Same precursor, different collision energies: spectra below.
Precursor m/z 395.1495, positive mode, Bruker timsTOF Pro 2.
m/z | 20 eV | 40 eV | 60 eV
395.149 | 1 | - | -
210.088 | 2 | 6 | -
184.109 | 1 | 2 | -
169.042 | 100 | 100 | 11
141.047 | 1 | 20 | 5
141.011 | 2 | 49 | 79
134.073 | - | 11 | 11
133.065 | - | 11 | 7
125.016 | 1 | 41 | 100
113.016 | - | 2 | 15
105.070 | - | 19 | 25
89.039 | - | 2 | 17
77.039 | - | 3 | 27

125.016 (C7H6Cl+) becomes the base peak at high energy, while 169.042 (C9H10ClO+) holds that role at low energy.
1. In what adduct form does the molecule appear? [M+H]+
2. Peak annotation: 169.042 C9H10ClO+, 141.047 C8H10Cl+, 141.011 C7H6ClO+, 133.065 C9H9O+, 125.016 C7H6Cl+, 113.016 C6H6Cl+, 105.070 C8H9+, 89.039 C7H5+
3. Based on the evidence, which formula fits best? C18H23ClN4O4
4. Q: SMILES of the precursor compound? N1(C(=O)NCc2ccc(Cl)cc2OCC)CC(C)OC(c2nc(C)no2)C1
